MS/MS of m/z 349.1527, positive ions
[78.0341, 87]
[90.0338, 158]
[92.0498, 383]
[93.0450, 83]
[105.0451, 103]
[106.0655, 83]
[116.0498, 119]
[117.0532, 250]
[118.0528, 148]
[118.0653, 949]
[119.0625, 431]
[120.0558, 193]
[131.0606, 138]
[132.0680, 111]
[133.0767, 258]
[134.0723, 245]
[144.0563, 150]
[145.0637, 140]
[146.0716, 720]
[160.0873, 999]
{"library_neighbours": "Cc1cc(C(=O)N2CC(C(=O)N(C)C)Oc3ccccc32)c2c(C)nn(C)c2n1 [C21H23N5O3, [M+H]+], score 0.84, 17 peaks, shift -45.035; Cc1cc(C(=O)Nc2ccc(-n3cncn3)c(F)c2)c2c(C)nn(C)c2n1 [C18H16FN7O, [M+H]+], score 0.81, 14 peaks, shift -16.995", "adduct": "[M+H]+", "neutral_mass": "348.1447", "candidate_formulas": "C21H23ClF2 (-0.6 ppm), C17H16N8O (+2.1 ppm), C12H26ClFN2O6 (-2.6 ppm), C15H28Cl2F2O2 (+5.7 ppm), C16H28O4S2 (+7.2 ppm); 67 CHNOPSFCl formulas within 10 ppm", "formula": "C17H16N8O", "fragments": "160.0873 C9H10N3+, 146.0716 C8H8N3+, 92.0498 C6H6N+", "name": "1,3,6-trimethyl-N-[3-(1H-1,2,3,4-tetrazol-1-yl)phenyl]-1H-pyrazolo[3,4-b]pyridine-4-carboxamide", "smiles": "Cc1cc(C(=O)Nc2cccc(-n3cnnn3)c2)c2c(C)nn(C)c2n1", "instrument": "Bruker timsTOF Pro 2", "collision_energy": "60 eV", "ccs": "175.2"}
